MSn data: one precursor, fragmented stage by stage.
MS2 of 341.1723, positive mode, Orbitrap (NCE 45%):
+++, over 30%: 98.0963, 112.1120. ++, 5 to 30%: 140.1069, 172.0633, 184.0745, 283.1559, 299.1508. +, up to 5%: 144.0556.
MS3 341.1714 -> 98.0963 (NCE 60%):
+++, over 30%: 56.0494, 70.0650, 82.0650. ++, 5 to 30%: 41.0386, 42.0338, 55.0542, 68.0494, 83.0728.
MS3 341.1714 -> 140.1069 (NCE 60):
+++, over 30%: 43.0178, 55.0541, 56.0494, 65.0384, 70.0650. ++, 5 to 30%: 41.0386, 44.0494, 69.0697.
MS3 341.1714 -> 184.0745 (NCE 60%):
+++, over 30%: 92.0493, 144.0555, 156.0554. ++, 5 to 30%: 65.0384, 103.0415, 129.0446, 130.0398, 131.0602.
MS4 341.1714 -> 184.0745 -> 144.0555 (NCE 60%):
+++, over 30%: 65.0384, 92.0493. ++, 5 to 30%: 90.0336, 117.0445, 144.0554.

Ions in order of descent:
C17H21N6O2+ -(C11H9N5O2)-> C6H12N+
C17H21N6O2+ -(C9H7N5O)-> C8H14NO+
C17H21N6O2+ -(C7H13N2O2)-> C10H8N4+ -(C2H2N)-> C8H6N3+
How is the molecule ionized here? [M+H]+. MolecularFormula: C17H20N6O2. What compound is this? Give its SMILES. CC1CCCN(C(=O)Cn2c(-c3nonc3N)nc3ccccc32)C1.
